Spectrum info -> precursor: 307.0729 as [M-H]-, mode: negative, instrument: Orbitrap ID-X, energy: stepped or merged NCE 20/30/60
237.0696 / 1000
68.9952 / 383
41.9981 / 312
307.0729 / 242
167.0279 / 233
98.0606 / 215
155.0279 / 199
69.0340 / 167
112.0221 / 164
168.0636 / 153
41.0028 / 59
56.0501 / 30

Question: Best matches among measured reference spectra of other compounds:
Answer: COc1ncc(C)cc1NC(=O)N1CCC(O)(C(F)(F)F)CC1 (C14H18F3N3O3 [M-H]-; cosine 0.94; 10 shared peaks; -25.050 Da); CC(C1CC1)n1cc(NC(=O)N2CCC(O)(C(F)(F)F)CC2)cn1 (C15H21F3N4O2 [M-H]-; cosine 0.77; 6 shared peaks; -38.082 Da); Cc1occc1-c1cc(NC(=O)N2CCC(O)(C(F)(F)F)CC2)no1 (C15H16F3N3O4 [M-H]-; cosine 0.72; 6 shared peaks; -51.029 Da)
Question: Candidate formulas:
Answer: C10H17F4O4P (+0.4 ppm), C12H15F3N2O2S (-1.5 ppm), C13H19F2O2PS (-3.1 ppm), C7H19ClFN4O4P (-4.8 ppm); 29 CHNOPSFCl formulas within 5 ppm
Question: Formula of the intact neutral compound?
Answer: C12H15F3N2O2S
Question: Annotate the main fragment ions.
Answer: 237.0696 C11H13N2O2S-, 167.0279 C7H7N2OS-, 155.0279 C6H7N2OS-, 112.0221 C5H6NS-, 98.0606 C5H8NO-, 69.0340 C4H5O-, 68.9952 CF3-, 41.9981 CNO-
Question: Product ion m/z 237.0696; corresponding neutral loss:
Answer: CHF3
Question: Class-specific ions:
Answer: 41.9981 = cyanate
Question: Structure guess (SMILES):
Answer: Cc1cscc1NC(=O)N1CCC(O)(C(F)(F)F)CC1
